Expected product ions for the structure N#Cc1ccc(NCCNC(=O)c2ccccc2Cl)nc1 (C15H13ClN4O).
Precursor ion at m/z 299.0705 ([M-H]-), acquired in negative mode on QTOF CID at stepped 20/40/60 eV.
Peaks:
strong (>30%): 118.041 [C6H4N3-] 187.063 [C9H7N4O-] 299.071 [C15H12ClN4O-]
medium (5-30%): 91.031 [C5H3N2-]
weak (<5%): 223.039
